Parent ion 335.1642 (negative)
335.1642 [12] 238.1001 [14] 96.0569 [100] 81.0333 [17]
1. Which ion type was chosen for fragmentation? [M-H]-
2. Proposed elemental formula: C15H21FN6O2
3. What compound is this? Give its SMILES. C1C(F)CC(CNC(=O)Nc2ccnn2C)N1Cc1cc(C)no1
4. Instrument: Bruker timsTOF Pro 2
5. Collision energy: 20/40/60 eV combined
6. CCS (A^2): 187.8
